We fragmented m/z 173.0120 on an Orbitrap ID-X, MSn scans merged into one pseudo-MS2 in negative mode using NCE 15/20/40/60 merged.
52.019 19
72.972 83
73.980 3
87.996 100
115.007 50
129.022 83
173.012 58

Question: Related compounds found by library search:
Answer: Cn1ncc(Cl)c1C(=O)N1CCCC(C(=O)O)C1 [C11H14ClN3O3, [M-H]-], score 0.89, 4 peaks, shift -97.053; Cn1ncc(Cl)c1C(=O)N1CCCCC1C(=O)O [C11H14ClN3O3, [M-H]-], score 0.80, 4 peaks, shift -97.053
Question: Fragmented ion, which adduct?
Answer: [M-H]-
Question: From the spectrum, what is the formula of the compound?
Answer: C6H7ClN2O2
Question: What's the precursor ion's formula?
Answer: C6H6ClN2O2-
Question: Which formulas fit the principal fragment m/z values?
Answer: 129.022 C5H6ClN2-; 115.007 C4H4ClN2-
Question: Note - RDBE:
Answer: 4
Question: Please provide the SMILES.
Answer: C(=O)(O)Cn1cc(Cl)c(C)n1
